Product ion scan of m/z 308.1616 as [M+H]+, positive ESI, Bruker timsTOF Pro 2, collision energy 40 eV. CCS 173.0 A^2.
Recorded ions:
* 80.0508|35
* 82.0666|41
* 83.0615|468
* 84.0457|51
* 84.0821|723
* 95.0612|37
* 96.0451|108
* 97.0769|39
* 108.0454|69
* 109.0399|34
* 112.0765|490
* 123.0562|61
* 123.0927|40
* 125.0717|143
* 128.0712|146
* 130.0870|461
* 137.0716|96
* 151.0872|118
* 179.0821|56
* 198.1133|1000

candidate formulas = C18H20F3N (-1.5 ppm), C13H26NO5P (-1.7 ppm), C15H21N3O4 (+3.6 ppm), C13H18FN7O (-4.4 ppm); 24 CHNOPSFCl formulas within 10 ppm
formula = C15H21N3O4
smiles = CC1(C(=O)O)CCN(C(=O)CCCc2nc(C3CC3)no2)C1
name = 1-[4-(3-cyclopropyl-1,2,4-oxadiazol-5-yl)butanoyl]-3-methylpyrrolidine-3-carboxylic acid
